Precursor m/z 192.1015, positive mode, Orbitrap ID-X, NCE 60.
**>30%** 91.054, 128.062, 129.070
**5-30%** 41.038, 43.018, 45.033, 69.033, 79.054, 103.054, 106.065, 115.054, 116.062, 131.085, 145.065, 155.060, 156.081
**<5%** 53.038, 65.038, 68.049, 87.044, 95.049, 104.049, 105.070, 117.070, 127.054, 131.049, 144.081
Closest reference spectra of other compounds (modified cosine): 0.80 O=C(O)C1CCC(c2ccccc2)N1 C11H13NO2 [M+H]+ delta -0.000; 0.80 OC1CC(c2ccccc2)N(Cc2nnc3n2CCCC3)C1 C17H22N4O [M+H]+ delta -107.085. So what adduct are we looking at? [M+H]+. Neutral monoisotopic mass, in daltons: 191.0946. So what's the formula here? C11H13NO2. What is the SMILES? O=C(O)C1CCNC1c1ccccc1.
